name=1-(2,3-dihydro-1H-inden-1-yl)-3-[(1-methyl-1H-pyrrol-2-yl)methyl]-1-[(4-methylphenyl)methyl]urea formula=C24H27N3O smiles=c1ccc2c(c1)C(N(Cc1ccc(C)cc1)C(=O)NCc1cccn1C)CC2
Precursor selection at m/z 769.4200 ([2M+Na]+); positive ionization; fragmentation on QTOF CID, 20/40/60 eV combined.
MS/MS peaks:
m/z 303.1482: 0.03
m/z 367.1766: 0.10
m/z 396.2047: 1.00
